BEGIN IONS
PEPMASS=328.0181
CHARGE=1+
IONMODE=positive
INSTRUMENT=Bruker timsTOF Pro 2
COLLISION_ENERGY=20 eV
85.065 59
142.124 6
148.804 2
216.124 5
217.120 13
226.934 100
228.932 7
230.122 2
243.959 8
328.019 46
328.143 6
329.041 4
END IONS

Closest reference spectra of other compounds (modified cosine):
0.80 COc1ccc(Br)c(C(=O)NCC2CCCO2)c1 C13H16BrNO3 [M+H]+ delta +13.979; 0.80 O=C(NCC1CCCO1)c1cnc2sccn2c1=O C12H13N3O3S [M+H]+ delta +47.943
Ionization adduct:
[M+H]+
MolecularFormula:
C13H14BrNO4
DBE:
7
Compound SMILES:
C(=O)(O)c1cc(Br)cc(C(=O)NC2CC(OC)C2)c1
